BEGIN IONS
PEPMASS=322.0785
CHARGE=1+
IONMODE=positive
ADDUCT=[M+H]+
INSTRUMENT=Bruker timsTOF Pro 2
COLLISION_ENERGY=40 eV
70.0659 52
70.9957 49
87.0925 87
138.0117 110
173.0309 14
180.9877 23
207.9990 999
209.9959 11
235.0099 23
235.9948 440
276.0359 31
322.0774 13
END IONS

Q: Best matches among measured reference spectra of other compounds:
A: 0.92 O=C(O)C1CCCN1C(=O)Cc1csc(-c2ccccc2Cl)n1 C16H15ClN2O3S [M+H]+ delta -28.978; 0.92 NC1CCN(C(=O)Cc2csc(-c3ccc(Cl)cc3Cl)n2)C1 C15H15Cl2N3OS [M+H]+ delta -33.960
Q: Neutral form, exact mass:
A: 321.0703
Q: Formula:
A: C15H16ClN3OS
Q: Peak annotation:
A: 276.0359 C13H11ClN3S+, 235.9948 C11H7ClNOS+, 207.9990 C10H7ClNS+, 87.0925 C4H11N2+, 70.0659 C4H8N+
Q: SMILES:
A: Clc1ccccc1-c1nc(CC(=O)N2CCC(N)C2)cs1
